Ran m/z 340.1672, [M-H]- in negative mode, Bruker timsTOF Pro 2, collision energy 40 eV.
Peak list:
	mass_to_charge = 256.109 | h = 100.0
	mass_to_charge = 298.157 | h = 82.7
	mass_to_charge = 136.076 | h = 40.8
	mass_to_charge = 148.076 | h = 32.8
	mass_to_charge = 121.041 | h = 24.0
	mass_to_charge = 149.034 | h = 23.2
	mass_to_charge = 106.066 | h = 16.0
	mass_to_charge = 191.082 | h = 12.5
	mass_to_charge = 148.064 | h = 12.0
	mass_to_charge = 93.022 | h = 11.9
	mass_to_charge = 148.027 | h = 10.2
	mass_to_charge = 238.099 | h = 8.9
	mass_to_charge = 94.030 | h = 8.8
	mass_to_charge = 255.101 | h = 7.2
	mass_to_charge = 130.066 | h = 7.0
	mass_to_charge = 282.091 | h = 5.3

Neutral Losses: C2H2O (ketene) to 298.157
Formula: C19H23N3O3
Smiles: CCCOc1cc(CNC(=O)c2ccc(C)c(NC(C)=O)c2)ccn1
